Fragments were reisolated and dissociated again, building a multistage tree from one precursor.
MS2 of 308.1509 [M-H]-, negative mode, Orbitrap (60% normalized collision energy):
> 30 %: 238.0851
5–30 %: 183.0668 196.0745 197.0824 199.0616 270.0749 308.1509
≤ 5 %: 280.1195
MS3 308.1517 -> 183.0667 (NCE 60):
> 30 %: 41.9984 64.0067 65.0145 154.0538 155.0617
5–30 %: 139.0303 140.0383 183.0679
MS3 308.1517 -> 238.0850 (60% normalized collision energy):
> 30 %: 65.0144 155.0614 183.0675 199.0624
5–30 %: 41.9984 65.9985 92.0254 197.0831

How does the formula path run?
C17H18N5O- -(C7H11NO)-> C10H7N4-
C17H18N5O- -(C4H8N)-> C13H10N4O-
{"formula": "C17H19N5O", "name": "2-(3-METHYLPHENYL)-5-[(PYRROLIDIN-1-YL)METHYL]-4H,7H-[1,2,4]TRIAZOLO[1,5-A]PYRIMIDIN-7-ONE", "smiles": "Cc1cccc(-c2nc3nc(CN4CCCC4)cc(=O)n3[nH]2)c1"}
